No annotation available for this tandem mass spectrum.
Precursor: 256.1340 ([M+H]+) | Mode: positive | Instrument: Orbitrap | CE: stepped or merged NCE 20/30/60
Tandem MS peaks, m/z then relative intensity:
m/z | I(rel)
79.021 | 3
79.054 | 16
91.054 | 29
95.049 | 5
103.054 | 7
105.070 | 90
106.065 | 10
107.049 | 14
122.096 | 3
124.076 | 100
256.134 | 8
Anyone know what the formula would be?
C16H17NO2
Top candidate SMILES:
N(C(=O)CCc1ccccc1)c1cc(C)ccc1O
Putative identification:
N-(2-hydroxy-5-methylphenyl)-3-phenylpropanamide
